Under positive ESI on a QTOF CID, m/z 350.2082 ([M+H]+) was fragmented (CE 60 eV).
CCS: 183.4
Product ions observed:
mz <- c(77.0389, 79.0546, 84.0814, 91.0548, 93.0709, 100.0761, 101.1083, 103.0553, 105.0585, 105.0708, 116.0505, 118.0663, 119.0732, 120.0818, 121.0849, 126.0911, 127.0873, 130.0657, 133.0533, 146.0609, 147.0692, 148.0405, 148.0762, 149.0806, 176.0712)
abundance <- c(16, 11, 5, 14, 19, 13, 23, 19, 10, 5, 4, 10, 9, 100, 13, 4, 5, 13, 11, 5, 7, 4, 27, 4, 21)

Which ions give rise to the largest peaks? 148.0762 C9H10NO+; 120.0818 C8H10N+; 101.1083 C5H13N2+. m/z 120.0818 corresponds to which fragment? C8H10N+. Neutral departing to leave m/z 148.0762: C9H18N2O3. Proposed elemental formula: C18H27N3O4. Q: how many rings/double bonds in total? 7. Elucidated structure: CCCc1c(C(=O)N2CCCN(C(C)=O)CC2)[nH]c(C)c1C(=O)OC.
